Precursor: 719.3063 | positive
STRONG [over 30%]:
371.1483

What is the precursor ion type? [2M+Na]+. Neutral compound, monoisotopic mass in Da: 348.1586. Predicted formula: C20H20N4O2. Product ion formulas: 371.1483 C20H20N4NaO2+. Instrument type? Bruker timsTOF Pro 2. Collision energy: stepped 20/40/60 eV. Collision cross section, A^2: 257.6.
